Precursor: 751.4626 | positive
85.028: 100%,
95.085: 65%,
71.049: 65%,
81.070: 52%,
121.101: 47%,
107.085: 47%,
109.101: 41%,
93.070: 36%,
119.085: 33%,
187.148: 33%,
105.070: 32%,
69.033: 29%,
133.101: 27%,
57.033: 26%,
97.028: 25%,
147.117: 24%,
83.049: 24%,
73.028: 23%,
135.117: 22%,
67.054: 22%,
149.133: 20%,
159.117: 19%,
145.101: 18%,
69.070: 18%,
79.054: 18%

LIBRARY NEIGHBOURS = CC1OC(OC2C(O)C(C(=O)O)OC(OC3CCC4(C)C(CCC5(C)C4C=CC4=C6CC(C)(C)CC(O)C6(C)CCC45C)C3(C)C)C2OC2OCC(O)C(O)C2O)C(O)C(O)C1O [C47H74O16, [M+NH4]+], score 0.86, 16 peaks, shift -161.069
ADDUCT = [M+H]+
FORMULA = C41H66O12
NP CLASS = Terpenoids; Triterpenoids
NAME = Pulchinenoside A
SMILES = C=C(C)C1CCC2(C(=O)O)CCC3(C)C(CCC4C5(C)CCC(OC6OCC(O)C(O)C6OC6OC(C)C(O)C(O)C6O)C(C)(CO)C5CCC43C)C12
MAIN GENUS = Pulsatilla
INSTRUMENT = Orbitrap ID-X
COLLISION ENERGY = NCE 60%
